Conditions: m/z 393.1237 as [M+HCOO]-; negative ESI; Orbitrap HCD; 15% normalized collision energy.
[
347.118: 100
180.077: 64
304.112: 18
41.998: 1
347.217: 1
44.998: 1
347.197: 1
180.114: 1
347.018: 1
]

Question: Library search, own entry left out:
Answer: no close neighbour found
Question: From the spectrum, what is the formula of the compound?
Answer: C16H20N4O3S
Question: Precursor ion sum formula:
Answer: C17H21N4O5S-
Question: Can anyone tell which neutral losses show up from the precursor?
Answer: CH2O2 (formic acid from the adduct) to 347.118
Question: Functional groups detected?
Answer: urea, thiophene, pyrimidine
Question: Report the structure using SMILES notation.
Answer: CC(Cc1ccsc1)NC(=O)NCc1cn(C2CC2)c(=O)[nH]c1=O
